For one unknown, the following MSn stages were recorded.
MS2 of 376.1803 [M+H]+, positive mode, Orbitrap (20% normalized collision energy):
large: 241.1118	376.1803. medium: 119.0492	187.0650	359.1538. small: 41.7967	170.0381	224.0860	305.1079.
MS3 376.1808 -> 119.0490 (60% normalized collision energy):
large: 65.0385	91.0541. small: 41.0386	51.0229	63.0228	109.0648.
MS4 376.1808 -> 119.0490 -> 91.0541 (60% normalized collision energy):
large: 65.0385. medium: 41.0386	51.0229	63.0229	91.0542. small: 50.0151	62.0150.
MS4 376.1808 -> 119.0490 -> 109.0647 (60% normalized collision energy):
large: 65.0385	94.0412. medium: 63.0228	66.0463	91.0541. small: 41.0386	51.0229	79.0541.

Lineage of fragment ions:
C18H26N5O2S+ -(C10H19N5OS)-> C8H7O+ -(CO)-> C7H7+
{"formula": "C18H25N5O2S", "smiles": "CCn1c(SCC(N)=O)nnc1C(NC(=O)c1cccc(C)c1)C(C)C"}
